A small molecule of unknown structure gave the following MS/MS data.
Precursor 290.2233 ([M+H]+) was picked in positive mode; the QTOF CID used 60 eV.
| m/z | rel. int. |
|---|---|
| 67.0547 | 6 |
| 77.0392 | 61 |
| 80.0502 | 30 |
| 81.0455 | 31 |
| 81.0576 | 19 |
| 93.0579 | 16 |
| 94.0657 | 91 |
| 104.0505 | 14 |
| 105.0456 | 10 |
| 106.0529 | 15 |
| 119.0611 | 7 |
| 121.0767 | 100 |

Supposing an [M+H]+ ion, M works out to 290.2233 - 1.0073 = 289.2160 Da.
We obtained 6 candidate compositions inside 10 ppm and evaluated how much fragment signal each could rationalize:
C14H28FN3O2 -1.8 ppm, 6%
C17H27N3O +2.1 ppm, 100%
C15H32NO2P -3.6 ppm, 6%
C10H24FN9 +7.4 ppm, 52%
Formula C17H27N3O matches the most product ion signal (+2.1 ppm, 6 rings plus double bonds).
The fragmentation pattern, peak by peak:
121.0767 C7H9N2+, loss of C10H19NO
94.0657 C6H8N+, loss of C11H20N2O
81.0455 C4H5N2+, loss of C13H23NO
80.0502 C5H6N+, loss of C12H22N2O
77.0392 C6H5+, loss of C11H23N3O
Fragment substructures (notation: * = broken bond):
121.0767 *C1CCc2[nH]ncc2C1
Everything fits CC(C)C1CCC(C(=O)NC2CCc3[nH]ncc3C2)CC1, a C17H27N3O molecule.
